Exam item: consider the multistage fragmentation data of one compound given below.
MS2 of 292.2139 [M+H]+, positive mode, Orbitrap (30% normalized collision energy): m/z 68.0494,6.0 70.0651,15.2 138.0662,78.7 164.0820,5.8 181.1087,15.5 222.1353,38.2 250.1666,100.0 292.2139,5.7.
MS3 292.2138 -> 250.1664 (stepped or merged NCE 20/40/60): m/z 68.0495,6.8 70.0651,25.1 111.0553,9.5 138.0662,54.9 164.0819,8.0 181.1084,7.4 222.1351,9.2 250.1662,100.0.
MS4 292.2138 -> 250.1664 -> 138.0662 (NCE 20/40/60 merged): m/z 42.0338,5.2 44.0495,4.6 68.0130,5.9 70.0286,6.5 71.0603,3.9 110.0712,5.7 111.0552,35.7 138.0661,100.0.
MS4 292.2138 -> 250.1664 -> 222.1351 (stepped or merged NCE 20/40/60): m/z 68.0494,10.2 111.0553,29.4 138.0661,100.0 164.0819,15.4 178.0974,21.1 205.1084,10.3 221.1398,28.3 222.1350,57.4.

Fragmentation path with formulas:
C15H26N5O+ -(C3H6)-> C12H20N5O+ -(C6H12N2)-> C6H8N3O+
C15H26N5O+ -(C3H6)-> C12H20N5O+ -(C2H4)-> C10H16N5O+
1. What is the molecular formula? C15H25N5O
2. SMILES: CC(C)Oc1cc(N2CCN(C3CCNC3)CC2)ncn1
